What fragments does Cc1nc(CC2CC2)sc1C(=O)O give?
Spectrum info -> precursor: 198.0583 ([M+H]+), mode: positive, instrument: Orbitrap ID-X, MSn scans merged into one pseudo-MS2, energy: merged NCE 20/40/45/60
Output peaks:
| m/z | rel. int. | ion |
|---|---|---|
| 44.979 | 301 |  |
| 69.987 | 177 |  |
| 70.995 | 252 |  |
| 72.003 | 138 |  |
| 73.011 | 119 |  |
| 100.021 | 203 | C4H6NS+ |
| 113.029 | 673 | C5H7NS+ |
| 156.011 | 392 | C6H6NO2S+ |
| 157.019 | 999 | C6H7NO2S+ |
| 183.035 | 102 | C8H9NO2S+ |
| 198.058 | 409 | C9H12NO2S+ |
